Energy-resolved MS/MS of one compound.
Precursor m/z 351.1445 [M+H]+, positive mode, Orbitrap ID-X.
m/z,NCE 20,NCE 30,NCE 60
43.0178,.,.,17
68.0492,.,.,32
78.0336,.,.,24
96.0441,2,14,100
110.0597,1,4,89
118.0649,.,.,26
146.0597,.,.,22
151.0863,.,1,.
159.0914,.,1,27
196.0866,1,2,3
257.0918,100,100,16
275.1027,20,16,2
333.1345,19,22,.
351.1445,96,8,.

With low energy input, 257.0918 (C14H13N2O3+) is the prominent product ion; with high energy input, 96.0441 (C5H6NO+) is.
Q: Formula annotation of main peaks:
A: 333.1345 C19H17N4O2+, 257.0918 C14H13N2O3+, 146.0597 C9H8NO+, 118.0649 C8H8N+, 110.0597 C6H8NO+, 96.0441 C5H6NO+, 78.0336 C5H4N+, 68.0492 C4H6N+
Q: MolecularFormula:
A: C19H18N4O3
Q: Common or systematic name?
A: 3-[2-(3,5-dimethyl-1,2-oxazol-4-yl)acetamido]-N-(pyridin-2-yl)benzamide
Q: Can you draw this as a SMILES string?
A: c1(CC(=O)Nc2cccc(C(=O)Nc3ccccn3)c2)c(C)noc1C
